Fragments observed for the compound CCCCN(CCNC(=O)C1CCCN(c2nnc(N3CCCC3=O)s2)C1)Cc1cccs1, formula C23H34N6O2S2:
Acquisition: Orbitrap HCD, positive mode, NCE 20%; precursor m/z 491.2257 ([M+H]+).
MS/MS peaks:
s, above 30% of base peak: 491.2251
m, 5-30%: 97.0101	279.0909	322.1330	393.2071
